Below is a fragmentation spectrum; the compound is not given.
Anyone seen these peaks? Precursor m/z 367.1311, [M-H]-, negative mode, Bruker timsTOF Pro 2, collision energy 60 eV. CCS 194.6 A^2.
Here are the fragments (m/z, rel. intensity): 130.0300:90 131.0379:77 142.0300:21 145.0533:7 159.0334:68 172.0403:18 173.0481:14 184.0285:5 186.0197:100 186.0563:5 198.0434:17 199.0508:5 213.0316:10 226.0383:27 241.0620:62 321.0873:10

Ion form [M-H]-; neutral M computed as 367.1311 + 1.0073 = 368.1384.
Against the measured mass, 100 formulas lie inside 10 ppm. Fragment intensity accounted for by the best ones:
C18H25FN2OS2 -2.3 ppm, 100%
C20H20N2O5 +3.1 ppm, 100%
C18H17FN6O2 -3.6 ppm, 98%
C18H22F2N2O2S +3.7 ppm, 100%
Parsimony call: C20H20N2O5 (+3.1 ppm, RDBE 12) beats C18H25FN2OS2, which covers the fragments equally but needs more heteroatom kinds.
Fragment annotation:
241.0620 C13H9N2O3-, loss of C7H10O2
186.0197 C10H4NO3-, loss of C10H15NO2
159.0334 C9H5NO2-, loss of C11H14NO3
131.0379 C8H5NO-, loss of C12H14NO4
130.0300 C8H4NO-, loss of C12H15NO4
Bond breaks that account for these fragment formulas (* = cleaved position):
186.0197 *Oc1ccc2c(O)c(C(*)=O)cnc2c1
159.0334 *Oc1ccc2c(O)c(*)cnc2c1
Correct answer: COc1ccc2c(O)c(C(=O)N3CCOC(c4ccc(C)o4)C3)cnc2c1 with formula C20H20N2O5
